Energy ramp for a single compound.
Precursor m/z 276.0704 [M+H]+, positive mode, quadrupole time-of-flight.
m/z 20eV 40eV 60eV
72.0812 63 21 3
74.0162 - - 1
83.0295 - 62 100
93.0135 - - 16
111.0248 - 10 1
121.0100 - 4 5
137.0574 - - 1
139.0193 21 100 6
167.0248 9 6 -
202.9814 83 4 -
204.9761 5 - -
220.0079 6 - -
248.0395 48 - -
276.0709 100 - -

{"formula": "C11H14FNO4S", "smiles": "CCN(CC)S(=O)(=O)c1ccc(F)c(C(=O)O)c1"}
